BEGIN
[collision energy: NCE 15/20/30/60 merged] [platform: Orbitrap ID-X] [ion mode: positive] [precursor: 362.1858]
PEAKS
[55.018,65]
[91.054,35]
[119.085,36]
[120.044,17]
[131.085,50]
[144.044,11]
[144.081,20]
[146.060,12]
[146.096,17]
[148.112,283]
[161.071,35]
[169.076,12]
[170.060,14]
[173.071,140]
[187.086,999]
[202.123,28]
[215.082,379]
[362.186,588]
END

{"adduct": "[M+H]+", "formula": "C22H23N3O2", "smiles": "CC1CN(C(=O)CCCc2nc3ccccc3c(=O)[nH]2)Cc2ccccc21"}
